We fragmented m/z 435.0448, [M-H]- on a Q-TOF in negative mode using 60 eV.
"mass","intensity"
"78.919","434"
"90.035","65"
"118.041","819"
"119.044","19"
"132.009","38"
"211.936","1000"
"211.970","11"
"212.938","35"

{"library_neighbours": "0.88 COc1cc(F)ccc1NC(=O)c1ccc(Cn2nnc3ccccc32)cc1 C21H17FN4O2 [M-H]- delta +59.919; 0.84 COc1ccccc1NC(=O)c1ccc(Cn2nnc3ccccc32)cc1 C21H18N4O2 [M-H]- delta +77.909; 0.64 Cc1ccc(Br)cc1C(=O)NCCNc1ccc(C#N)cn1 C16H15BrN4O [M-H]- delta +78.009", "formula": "C21H17BrN4O2", "precursor_ion": "C21H16BrN4O2-", "diagnostic_ions": "78.919 = bromide", "smiles": "COc1ccc(Br)cc1NC(=O)c1ccc(Cn2nnc3ccccc32)cc1", "name": "4-[(1H-1,2,3-benzotriazol-1-yl)methyl]-N-(5-bromo-2-methoxyphenyl)benzamide"}
